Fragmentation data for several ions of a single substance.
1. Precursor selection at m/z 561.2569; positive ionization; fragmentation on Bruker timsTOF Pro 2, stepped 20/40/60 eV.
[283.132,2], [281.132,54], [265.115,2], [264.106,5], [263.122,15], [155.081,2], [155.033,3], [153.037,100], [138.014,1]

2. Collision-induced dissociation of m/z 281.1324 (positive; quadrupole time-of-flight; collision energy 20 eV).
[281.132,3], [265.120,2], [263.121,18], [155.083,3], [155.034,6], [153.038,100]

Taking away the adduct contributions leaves 280.1248 from 561.2569 as [2M+H]+, 280.1251 from 281.1324 as [M+H]+.
Q: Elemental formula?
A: C14H20N2O2S
Q: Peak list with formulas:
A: from the [2M+H]+ precursor, 264.106 C14H18NO2S+; 263.122 C14H19N2OS+; 153.037 C8H9OS+
Q: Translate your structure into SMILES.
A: CCc1sc(C(=O)NC2CCNC(=O)CC2)cc1C
